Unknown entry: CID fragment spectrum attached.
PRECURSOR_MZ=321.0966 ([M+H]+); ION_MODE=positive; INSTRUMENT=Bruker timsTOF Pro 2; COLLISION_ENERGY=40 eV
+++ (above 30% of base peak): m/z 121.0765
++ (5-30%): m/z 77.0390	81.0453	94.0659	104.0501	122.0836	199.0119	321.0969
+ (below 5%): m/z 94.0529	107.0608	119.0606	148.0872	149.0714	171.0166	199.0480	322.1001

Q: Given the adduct [M+H]+, what is the neutral mass? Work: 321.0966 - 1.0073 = 320.0893 Da.
74 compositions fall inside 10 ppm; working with C15H11F3N4O (+2.6 ppm; RDBE 11).
Consistent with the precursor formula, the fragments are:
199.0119 C8H2F3N2O+, loss of C7H10N2
121.0765 C7H9N2+, loss of C8H3F3N2O
107.0608 C6H7N2+, loss of C9H5F3N2O
77.0390 C6H5+, loss of C9H7F3N4O; phenyl
Taken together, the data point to 5-{5H,6H,7H,8H-imidazo[1,5-a]pyridin-7-yl}-3-(3,4,5-trifluorophenyl)-1,2,4-oxadiazole (C15H11F3N4O; Fc1cc(-c2noc(C3CCn4cncc4C3)n2)cc(F)c1F).
